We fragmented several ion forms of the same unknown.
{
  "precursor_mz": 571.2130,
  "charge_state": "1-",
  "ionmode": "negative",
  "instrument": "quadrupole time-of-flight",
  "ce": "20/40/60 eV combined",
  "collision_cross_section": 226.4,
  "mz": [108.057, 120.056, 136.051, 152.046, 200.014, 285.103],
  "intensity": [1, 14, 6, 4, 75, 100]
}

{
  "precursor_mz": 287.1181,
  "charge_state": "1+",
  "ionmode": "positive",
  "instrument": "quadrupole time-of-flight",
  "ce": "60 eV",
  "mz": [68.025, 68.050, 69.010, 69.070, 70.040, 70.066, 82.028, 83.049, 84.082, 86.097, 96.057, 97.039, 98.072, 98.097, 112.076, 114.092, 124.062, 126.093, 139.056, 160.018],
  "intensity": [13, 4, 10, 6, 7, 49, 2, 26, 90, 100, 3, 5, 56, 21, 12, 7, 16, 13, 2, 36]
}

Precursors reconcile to 286.1101 from 571.2130 as [2M-H]-; 286.1108 from 287.1181 as [M+H]+.
1. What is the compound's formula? C11H18N4O3S
2. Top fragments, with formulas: from the [M+H]+ precursor, 160.018 C4H6N3O2S+, 98.072 C4H8N3+, 86.097 C5H12N+, 84.082 C5H10N+, 70.066 C4H8N+
3. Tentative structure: CCc1nnc(S(=O)(=O)CC(=O)N2CCCCC2)[nH]1
